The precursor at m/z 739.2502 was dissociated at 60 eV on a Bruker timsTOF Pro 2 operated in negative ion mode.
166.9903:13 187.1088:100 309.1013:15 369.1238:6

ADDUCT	[2M-H]-
NEUTRAL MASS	370.1295
FORMULA	C17H23ClN2O5
SMILES	COc1ccc(Cl)cc1CC(=O)N1CCOC(CN(C)CC(=O)O)C1
NAME	2-[({4-[2-(5-chloro-2-methoxyphenyl)acetyl]morpholin-2-yl}methyl)(methyl)amino]acetic acid
